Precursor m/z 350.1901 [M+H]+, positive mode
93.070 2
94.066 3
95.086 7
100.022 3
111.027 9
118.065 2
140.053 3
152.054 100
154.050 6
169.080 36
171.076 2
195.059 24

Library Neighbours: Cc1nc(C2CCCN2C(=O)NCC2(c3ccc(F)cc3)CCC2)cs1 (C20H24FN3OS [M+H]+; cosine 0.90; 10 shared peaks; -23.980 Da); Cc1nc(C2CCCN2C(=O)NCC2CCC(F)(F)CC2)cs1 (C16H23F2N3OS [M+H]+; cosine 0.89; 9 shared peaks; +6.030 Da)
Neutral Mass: 349.1824
Formula: C18H27N3O2S
Fragments: 195.059 C9H11N2OS+, 169.080 C8H13N2S+, 152.054 C8H10NS+, 111.027 C6H7S+, 100.022 C4H6NS+, 95.086 C7H11+, 94.066 C6H8N+
Groups: urea; pyrrolidine; thiazole
Smiles: Cc1nc(C2CCCN2C(=O)NC2CCCC23CCOCC3)cs1
Instrument: Bruker timsTOF Pro 2
Collision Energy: 40 eV
Ccs: 186.2
